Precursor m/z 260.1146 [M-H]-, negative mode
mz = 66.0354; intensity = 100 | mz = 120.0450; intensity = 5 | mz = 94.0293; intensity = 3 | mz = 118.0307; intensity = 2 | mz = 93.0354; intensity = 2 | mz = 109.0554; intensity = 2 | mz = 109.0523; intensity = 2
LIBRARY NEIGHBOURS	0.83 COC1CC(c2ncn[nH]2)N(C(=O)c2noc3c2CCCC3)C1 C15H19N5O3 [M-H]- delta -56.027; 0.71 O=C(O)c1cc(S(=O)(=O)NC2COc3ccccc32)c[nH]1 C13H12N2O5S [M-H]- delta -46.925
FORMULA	C12H15N5O2
FRAGMENTS	120.0450 C7H6NO-, 94.0293 C5H4NO-, 66.0354 C4H4N-
SMILES	CN(Cc1nnc[nH]1)C(=O)c1onc2c1CCCC2
INSTRUMENT	Bruker timsTOF Pro 2
COLLISION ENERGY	60 eV
CCS	159.1
